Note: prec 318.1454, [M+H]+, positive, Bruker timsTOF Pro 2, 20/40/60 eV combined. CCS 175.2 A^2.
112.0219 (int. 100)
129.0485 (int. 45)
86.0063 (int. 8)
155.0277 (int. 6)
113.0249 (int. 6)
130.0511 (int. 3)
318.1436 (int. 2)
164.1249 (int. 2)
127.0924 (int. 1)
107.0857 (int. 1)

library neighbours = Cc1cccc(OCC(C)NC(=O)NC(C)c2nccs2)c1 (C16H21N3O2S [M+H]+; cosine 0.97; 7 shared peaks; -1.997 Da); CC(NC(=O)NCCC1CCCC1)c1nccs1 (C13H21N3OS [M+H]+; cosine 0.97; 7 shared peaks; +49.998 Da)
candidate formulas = C9H19N9O2S (-0.4 ppm), C14H21F2N3OS (+2.5 ppm), C13H26ClF2NOS (-3.3 ppm); 41 CHNOPSFCl formulas within 10 ppm
formula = C14H21F2N3OS
smiles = C1CC(F)(F)CCC1C(C)NC(=O)NC(C)c1nccs1
